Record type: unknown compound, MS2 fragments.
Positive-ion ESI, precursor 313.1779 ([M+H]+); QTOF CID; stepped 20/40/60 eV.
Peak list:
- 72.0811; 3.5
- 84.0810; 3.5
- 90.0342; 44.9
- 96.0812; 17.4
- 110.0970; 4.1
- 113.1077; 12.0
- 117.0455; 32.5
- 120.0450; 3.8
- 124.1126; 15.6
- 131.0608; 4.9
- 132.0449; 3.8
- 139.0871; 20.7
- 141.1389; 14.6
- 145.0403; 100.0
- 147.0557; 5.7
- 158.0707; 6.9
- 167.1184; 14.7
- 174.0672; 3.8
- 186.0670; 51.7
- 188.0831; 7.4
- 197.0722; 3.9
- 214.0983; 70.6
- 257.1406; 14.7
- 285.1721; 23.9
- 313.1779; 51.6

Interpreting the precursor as [M+H]+ gives M = 313.1779 - 1.0073, i.e. 312.1706 Da.
At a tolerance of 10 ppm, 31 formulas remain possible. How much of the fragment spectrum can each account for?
C13H21FN6O2 -1.2 ppm, 48%
C8H22ClFN10 +1.5 ppm, 73%
C16H20N6O +2.4 ppm, 99%
We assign C16H20N6O, which fits the MS/MS peaks best (+2.4 ppm; RDBE = 10).
Going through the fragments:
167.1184 C9H15N2O+, loss of C7H6N4
141.1389 C8H17N2+, loss of C8H4N4O
139.0871 C7H11N2O+, loss of C9H10N4
132.0449 C8H6NO+, loss of C8H15N5
124.1126 C8H14N+, loss of C8H7N5O
113.1077 C6H13N2+, loss of C10H8N4O
110.0970 C7H12N+, loss of C9H9N5O
96.0812 C6H10N+, loss of C10H11N5O
90.0342 C6H4N+, loss of C10H17N5O
Substructures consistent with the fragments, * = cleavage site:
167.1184 *C(=O)N1CCC(N2CCCC2)C1
141.1389 *N1CCC(N2CCCC2)C1
124.1126 *CCC(C*)N1CCCC1
We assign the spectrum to 1'-[2-(1H-1,2,3,4-tetrazol-1-yl)benzoyl]-1,3'-bipyrrolidine, formula C16H20N6O, SMILES O=C(c1ccccc1-n1cnnn1)N1CCC(N2CCCC2)C1.
